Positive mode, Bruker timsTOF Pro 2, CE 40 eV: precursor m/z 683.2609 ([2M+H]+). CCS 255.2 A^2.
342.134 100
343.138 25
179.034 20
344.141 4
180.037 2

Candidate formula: C19H19NO5
Structure, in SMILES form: O=C(O)COc1cccc(C(=O)N2CCC(Oc3ccccc3)C2)c1
Structure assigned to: 2-{3-[(3R)-3-phenoxypyrrolidine-1-carbonyl]phenoxy}acetic acid
